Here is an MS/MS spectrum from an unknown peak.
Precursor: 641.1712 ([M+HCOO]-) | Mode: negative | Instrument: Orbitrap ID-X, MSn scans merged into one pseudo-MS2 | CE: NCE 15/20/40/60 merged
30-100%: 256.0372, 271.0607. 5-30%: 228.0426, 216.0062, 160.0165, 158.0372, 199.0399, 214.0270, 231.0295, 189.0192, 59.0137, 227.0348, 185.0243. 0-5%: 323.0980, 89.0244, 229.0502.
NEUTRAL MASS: 596.1741
PRECURSOR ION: C28H33O17-
FRAGMENTS: 271.0607 C15H11O5-; 256.0372 C14H8O5-; 228.0426 C13H8O4-
DIAGNOSTIC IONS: 59.0137 = acetate or sugar cross-ring ion
FORMULA: C27H32O15
RDBE: 12
CLASS: Naphthopyrans
NP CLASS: Polyketides / Xanthones / Methyl xanthones
GROUPS: phenol; alcohol; methoxy; glycoside; benzene ring
SMILES: COc1cc(OC2OC(COC3OC(CO)C(O)C(O)C3O)C(O)C(O)C2O)c2c(c1)cc(O)c1c(=O)cc(C)oc12
NAME: Isorubrofusarin-6-O-|A-gentiobioside
MAIN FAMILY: Fabaceae
